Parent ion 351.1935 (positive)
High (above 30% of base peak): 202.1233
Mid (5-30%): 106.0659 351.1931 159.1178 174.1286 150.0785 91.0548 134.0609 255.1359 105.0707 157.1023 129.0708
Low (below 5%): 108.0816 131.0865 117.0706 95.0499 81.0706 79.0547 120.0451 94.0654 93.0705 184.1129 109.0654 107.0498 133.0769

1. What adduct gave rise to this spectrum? [M+H]+
2. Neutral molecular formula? C19H22N6O
3. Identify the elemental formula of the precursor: C19H23N6O+
4. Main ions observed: 202.1233 C13H16NO+; 174.1286 C12H16N+; 150.0785 C6H8N5+; 106.0659 C7H8N+; 91.0548 C7H7+
5. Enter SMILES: Cn1cc2c(NCc3cccc(NC(=O)C4CCCC4)c3)ncnc2n1
6. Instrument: Bruker timsTOF Pro 2
7. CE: 40 eV
8. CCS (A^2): 185.7
